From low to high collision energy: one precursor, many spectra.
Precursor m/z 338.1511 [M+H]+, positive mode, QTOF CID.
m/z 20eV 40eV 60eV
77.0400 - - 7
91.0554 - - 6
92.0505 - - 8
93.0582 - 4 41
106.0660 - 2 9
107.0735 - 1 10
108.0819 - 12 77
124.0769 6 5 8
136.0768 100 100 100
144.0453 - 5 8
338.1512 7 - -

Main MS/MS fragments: 136.0768 C8H10NO+, 108.0819 C7H10N+, 107.0735 C7H9N+, 93.0582 C6H7N+
Composition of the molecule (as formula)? C19H19N3O3
Molecular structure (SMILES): c1cccc(-c2noc(C)c2C(=O)NCc2c(C)cc(C)[nH]c2=O)c1
Known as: N-[(4,6-dimethyl-2-oxo-1,2-dihydropyridin-3-yl)methyl]-5-methyl-3-phenyl-1,2-oxazole-4-carboxamide
